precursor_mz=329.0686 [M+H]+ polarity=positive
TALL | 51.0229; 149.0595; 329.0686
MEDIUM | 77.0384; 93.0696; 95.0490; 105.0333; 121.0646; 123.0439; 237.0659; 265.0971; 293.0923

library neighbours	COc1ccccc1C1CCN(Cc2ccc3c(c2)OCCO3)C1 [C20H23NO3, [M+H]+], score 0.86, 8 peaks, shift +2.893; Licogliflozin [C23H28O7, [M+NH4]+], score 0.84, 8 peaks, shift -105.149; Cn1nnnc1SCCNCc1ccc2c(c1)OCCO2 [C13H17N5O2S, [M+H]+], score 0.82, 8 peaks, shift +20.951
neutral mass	328.0615
formula	C17H13ClN2O3
fragments	149.0595 C9H9O2+; 123.0439 C7H7O2+; 77.0384 C6H5+
rdbe	12
groups	ketone; benzene ring; imidazole; aryl chloride
smiles	O=C(Cn1c(Cl)nc2ccccc21)c1ccc2c(c1)OCCO2
instrument	Orbitrap ID-X, MSn scans merged into one pseudo-MS2
collision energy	merged NCE 20/40/45/60
